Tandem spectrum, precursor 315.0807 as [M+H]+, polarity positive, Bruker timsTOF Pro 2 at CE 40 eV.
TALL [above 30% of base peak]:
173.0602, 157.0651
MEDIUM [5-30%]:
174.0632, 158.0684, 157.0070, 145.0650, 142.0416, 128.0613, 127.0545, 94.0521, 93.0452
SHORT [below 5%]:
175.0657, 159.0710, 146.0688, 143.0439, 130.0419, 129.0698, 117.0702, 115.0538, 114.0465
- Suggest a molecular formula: C16H14N2O3S
- Deduced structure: COc1ccc(S(=O)(=O)Nc2ccncc2)c2ccccc12
